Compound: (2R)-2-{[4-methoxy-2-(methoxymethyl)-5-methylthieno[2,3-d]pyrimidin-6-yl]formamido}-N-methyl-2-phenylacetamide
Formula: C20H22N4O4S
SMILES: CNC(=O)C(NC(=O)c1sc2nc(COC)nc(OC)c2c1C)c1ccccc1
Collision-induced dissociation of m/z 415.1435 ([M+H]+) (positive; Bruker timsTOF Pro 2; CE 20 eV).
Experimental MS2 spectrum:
#1 220.031 [7]
#2 278.060 [2]
#3 324.081 [3] C17H14N3O2S+
#4 325.089 [8]
#5 326.096 [7] C17H16N3O2S+
#6 352.076 [3] C18H14N3O3S+
#7 356.108 [14] C18H18N3O3S+
#8 383.118 [51] C19H19N4O3S+
#9 384.117 [13]
#10 415.145 [100] C20H23N4O4S+
CCS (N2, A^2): 204.4
